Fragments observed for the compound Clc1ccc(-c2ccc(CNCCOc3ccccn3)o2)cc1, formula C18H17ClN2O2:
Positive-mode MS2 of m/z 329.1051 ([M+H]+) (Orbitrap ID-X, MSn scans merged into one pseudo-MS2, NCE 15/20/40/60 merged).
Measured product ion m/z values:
75.023 : 61 "C6H3+"
77.038 : 36 "C6H5+"
78.046 : 51 "C6H6+"
102.046 : 87
127.054 : 55 "C10H7+"
128.062 : 427 "C10H8+"
129.010 : 67
138.994 : 135
139.005 : 114
145.065 : 96 "C10H9O+"
155.060 : 95
191.026 : 999 "C11H8ClO+"
